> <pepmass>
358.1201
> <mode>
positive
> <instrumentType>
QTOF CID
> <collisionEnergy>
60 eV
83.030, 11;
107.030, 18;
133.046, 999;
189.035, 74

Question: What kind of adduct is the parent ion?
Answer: [M+H]+
Question: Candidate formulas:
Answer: C18H16FN3O4 (+1.0 ppm), C11H16FN9O2S (-1.0 ppm), C15H21Cl2N5O (+1.4 ppm), C11H13F6N7 (-2.4 ppm), C13H22F2NO6P (-6.9 ppm); 90 CHNOPSFCl formulas within 10 ppm
Question: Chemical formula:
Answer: C18H16FN3O4
Question: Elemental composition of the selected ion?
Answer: C18H17FN3O4+
Question: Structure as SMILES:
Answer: O=C1NC(=O)C2(CCN(C(=O)c3ccc(-c4ccccc4F)o3)CC2)N1
Question: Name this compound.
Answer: 8-[5-(2-fluorophenyl)furan-2-carbonyl]-1,3,8-triazaspiro[4.5]decane-2,4-dione
